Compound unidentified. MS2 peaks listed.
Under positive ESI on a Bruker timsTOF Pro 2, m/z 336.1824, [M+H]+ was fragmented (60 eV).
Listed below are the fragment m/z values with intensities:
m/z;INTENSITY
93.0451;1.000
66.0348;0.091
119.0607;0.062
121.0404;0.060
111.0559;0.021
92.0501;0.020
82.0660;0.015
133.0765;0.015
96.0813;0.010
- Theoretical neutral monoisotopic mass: 335.1746
- State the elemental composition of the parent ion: C19H22N5O+
- Annotate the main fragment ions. 119.0607 C7H7N2+; 93.0451 C5H5N2+; 66.0348 C4H4N+
- Write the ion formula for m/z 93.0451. C5H5N2+
- Which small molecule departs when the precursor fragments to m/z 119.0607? C12H15N3O
- MolecularFormula: C19H21N5O
- Anyone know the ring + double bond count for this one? 12
- Moieties: amide; benzene ring; piperidine; imidazole
- 2D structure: Cc1cnc(C(=O)N2CCCC(Cn3cnc4ccccc43)C2)cn1
